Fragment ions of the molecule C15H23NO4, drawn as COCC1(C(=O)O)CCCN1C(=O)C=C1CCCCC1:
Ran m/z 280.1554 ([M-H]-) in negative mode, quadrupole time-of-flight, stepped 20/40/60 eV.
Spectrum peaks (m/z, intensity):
80.050 23 C5H6N-
82.066 77 C5H8N-
93.035 179 C6H5O-
121.066 999 C8H9O-
158.082 865 C7H12NO3-
204.140 707 C13H18NO-
280.156 297 C15H22NO4-
Ion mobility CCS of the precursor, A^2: 169.2
